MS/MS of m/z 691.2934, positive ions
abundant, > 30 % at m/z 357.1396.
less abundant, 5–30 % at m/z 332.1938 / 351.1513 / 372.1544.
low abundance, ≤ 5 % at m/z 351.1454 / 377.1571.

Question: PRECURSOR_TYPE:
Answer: [2M+Na]+
Question: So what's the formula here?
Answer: C15H21F3N2O3
Question: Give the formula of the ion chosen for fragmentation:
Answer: C30H42F6N4NaO6+
Question: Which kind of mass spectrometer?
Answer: Bruker timsTOF Pro 2
Question: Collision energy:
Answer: 20 eV
Question: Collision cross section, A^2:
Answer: 248.0
